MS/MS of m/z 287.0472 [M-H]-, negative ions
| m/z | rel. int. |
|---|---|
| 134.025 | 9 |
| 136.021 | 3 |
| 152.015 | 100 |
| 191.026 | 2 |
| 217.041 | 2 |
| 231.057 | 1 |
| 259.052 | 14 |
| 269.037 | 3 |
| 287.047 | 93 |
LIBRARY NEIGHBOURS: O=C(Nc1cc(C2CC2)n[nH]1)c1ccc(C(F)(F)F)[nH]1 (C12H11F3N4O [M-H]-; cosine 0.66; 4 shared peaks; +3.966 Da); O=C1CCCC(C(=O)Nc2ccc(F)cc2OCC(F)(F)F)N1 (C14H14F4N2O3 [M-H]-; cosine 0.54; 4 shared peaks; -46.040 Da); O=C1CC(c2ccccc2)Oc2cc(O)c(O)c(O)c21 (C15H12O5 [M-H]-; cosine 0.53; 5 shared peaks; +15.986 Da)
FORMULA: C14H9FN2O4
FRAGMENTS: 259.052 C13H8FN2O3-, 152.015 C7H3FNO2-, 136.021 C7H3FNO-, 134.025 C7H4NO2-
NEUTRAL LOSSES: CO (carbon monoxide) to 259.052
GROUPS: amide, phenol, benzene ring, furan, aryl fluoride
SMILES: Fc1ccc(O)c(NC(=O)c2ncoc2-c2ccco2)c1
INSTRUMENT: Bruker timsTOF Pro 2
COLLISION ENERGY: 20 eV
CCS: 161.0
